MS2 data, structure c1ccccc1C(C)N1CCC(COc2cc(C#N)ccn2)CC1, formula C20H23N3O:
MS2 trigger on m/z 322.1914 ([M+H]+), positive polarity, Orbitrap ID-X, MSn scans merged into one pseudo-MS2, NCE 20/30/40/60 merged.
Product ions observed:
(41.039) 2 = C3H5+ / (51.023) 12 = C4H3+ / (69.070) 2 = C5H9+ / (77.038) 10 = C6H5+ / (79.054) 9 = C6H7+ / (95.049) 10 = C6H7O+ / (98.096) 84 = C6H12N+ / (103.054) 6 = C8H7+ / (105.070) 100 = C8H9+ / (202.159) 33 = C14H20N+ / (322.192) 11 = C20H24N3O+
